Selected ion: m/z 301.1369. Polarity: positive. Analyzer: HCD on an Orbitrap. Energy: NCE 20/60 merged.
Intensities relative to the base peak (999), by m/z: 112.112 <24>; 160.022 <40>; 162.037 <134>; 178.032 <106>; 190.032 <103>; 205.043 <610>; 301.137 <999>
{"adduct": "[M+H]+", "neutral_mass": "300.1296", "precursor_ion": "C17H21N2OS+", "formula": "C17H20N2OS", "groups": "amide, pyridine, thiophene", "smiles": "c1cc(C(=O)NC2CCCCCC2)cnc1-c1ccsc1"}
